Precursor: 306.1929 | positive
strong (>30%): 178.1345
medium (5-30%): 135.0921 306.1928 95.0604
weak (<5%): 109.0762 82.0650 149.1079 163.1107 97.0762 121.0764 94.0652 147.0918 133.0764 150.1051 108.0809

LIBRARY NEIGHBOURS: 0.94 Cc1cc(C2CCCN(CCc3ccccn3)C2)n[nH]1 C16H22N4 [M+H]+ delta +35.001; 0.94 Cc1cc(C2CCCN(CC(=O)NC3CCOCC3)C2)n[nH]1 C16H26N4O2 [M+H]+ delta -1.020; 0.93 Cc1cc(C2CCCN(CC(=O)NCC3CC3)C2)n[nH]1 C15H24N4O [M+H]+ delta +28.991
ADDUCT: [M+H]+
FORMULA: C15H23N5O2
PRECURSOR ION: C15H24N5O2+
SMILES: C(Cc1noc(CN2CCCC(c3cc(C)[nH]n3)C2)n1)OC
INSTRUMENT: Bruker timsTOF Pro 2
COLLISION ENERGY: stepped 20/40/60 eV
CCS: 167.1
